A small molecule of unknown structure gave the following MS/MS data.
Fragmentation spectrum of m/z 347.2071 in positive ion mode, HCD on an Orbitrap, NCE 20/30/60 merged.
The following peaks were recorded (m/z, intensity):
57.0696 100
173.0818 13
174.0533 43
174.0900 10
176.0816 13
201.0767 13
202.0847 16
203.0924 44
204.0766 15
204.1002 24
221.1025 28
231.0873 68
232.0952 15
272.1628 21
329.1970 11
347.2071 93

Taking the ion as [M+H]+, the neutral mass is 347.2071 - 1.0073 = 346.1998 Da.
Even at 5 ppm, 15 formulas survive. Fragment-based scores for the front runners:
C13H27ClN8O +0.5 ppm, 76%
C12H27N8O2P +1.1 ppm, 53%
C18H26N4O3 -1.9 ppm, 98%
C9H28FN8O3P -2.2 ppm, 75%
C10H28ClFN8O2 -2.8 ppm, 58%
Final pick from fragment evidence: C18H26N4O3, at -1.9 ppm, RDBE 8.
Consistent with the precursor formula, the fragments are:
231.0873 C11H11N4O2+, loss of C7H16O
221.1025 C10H13N4O2+, loss of C8H14O
204.1002 C10H12N4O+, loss of C8H15O2
204.0766 C10H10N3O2+, loss of C8H17NO
203.0924 C10H11N4O+, loss of C8H16O2
202.0847 C10H10N4O+, loss of C8H17O2
174.0533 C8H6N4O+, loss of C10H21O2
173.0818 C9H9N4+, loss of C9H18O3
57.0696 C4H9+, loss of C14H18N4O3; butyl cation
Taken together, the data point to CCCCC(CC)C(=O)Nc1ccc(N2CCOCC2)c2nonc12 (C18H26N4O3).
